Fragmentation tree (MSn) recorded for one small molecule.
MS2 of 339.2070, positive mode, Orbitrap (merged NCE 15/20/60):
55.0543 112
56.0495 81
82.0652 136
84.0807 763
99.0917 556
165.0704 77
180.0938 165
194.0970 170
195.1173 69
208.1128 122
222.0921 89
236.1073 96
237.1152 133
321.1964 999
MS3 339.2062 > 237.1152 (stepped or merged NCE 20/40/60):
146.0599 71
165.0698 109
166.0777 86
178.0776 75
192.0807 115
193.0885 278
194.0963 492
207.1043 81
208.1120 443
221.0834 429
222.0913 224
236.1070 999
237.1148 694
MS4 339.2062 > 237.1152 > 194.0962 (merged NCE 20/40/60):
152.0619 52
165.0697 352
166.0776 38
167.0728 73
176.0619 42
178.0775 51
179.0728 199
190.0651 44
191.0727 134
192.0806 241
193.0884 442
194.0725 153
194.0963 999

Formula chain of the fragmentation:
C21H27N2O2+ -(C5H12NO)-> C16H15NO+ -(C2H3O)-> C14H12N+
Which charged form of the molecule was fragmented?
[M+H]+
Elemental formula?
C21H26N2O2
To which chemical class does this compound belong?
Diphenylmethanes
Deduced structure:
Cc1cccc(C(O)(C(=O)NN2CCCCC2)c2cccc(C)c2)c1
Substance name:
2-hydroxy-2,2-bis(3-methylphenyl)-N-(1-piperidinyl)acetamide
